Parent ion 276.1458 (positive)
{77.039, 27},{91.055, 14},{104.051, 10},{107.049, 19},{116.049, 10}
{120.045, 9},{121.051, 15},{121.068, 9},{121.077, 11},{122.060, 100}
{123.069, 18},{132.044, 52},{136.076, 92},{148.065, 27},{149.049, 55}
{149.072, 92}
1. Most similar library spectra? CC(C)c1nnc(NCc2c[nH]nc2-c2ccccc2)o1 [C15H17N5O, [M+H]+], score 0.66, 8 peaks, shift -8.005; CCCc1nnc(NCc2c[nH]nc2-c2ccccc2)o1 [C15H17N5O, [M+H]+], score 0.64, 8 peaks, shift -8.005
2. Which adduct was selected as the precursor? [M+H]+
3. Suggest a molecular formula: C13H17N5O2
4. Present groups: amide, benzene ring
5. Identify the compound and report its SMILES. c1(C)cc(OCCC)ccc1NC(=O)Cn1cnnn1
6. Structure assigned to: N-(2-methyl-4-propoxyphenyl)-2-(1H-1,2,3,4-tetrazol-1-yl)acetamide
7. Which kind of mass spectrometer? Bruker timsTOF Pro 2
8. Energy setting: 40 eV
9. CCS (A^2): 176.3
